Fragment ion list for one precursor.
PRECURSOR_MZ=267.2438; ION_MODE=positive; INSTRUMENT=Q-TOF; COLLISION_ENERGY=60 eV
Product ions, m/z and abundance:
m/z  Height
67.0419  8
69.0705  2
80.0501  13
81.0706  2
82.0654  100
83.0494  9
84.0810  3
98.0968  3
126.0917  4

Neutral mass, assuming [M+H]+: 267.2438 - 1.0073 = 266.2365 Da.
Accurate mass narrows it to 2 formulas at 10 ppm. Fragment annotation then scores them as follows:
C16H30N2O +2.7 ppm, 100%
C9H27FN8 +8.5 ppm, 3%
Taking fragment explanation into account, C16H30N2O ranks highest (+2.7 ppm; RDBE 3).
Working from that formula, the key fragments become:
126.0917 C7H12NO+, loss of C9H19N
83.0494 C5H7O+, loss of C11H24N2
82.0654 C5H8N+, loss of C11H23NO
80.0501 C5H6N+, loss of C11H25NO
67.0419 C4H5N+, loss of C12H26NO
Q: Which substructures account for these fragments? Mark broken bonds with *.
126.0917 *C(=O)CC1CCNCC1
82.0654 *C1CCNCC1
Pretty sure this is N-(cyclooctylmethyl)-2-(piperidin-4-yl)acetamide, C16H30N2O, SMILES O=C(CC1CCNCC1)NCC1CCCCCCC1.
